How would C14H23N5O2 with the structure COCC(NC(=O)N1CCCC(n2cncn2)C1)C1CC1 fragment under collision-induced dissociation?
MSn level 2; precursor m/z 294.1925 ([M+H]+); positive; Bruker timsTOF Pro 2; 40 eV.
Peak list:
strong (>30%): 84.082 [C5H10N+]
medium (5-30%): 67.055 [C5H7+] 127.087 [C6H11N2O+] 153.114 [C7H13N4+] 179.093 [C8H11N4O+]
weak (<5%): 70.041 [C2H4N3+] 110.061 [C6H8NO+]
Collision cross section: 166.2
